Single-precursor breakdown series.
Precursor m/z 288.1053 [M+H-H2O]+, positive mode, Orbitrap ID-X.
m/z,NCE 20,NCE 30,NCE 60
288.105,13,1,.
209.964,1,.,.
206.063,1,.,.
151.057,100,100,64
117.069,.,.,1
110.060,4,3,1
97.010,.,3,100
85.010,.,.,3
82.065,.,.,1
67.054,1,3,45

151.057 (C9H11S+) is most intense at low collision energy but is overtaken by 97.010 (C5H5S+) at high collision energy.
{"fragments": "151.057 C9H11S+, 97.010 C5H5S+, 67.054 C5H7+", "formula": "C16H19NO3S", "smiles": "O=C(NCC(O)c1ccoc1)C1(c2cccs2)CCCC1"}
